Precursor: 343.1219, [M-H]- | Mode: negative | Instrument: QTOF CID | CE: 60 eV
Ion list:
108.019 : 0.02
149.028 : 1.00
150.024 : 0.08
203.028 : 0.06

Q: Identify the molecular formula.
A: C17H17FN4O3
Q: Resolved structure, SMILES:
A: c12cc(C(=O)NC3CC(O)C3n3cccn3)[nH]c1c(F)ccc2OC
